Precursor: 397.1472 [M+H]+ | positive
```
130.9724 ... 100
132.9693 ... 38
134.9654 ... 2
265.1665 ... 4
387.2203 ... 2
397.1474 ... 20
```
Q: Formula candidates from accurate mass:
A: C18H19F3N4O3 (-2.5 ppm), C18H25ClN4O2S (+3.2 ppm), C20H22F2O6 (+3.7 ppm); 151 CHNOPSFCl formulas within 10 ppm
Q: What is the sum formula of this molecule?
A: C18H25ClN4O2S
Q: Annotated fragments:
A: 265.1665 C13H21N4O2+, 130.9724 C5H4ClS+
Q: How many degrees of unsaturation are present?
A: 8
Q: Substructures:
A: amide; tertiary amine; piperazine; thiophene; aryl chloride
Q: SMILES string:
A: O=C(CCc1nc(C(C)(C)C)no1)N1CCN(Cc2ccc(Cl)s2)CC1
Q: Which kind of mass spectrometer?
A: Bruker timsTOF Pro 2
Q: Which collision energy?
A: 20 eV
Q: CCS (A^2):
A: 195.4
